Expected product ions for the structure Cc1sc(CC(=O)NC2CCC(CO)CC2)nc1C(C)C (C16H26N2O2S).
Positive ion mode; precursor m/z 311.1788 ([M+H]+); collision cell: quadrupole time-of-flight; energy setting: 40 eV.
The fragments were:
STRONG, over 30%	154.0689 [C8H12NS+]
MEDIUM, 5 to 30%	95.0862 [C7H11+], 181.0799 [C9H13N2S+], 182.0648 [C9H12NOS+], 199.0907 [C9H15N2OS+]
WEAK, up to 5%	67.0552 [C5H7+], 93.0706 [C7H9+], 113.0425, 121.0892 [C8H11N+], 156.0845 [C8H14NS+]
